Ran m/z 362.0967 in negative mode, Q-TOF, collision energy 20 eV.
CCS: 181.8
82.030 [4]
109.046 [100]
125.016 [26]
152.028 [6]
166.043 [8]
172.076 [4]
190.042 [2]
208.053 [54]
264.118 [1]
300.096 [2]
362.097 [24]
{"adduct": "[M-H]-", "formula": "C19H19ClFNO3", "precursor_ion": "C19H18ClFNO3-", "smiles": "C1N(Cc2cccc(C(=O)O)c2Cl)CCC1(O)Cc1ccc(F)cc1"}
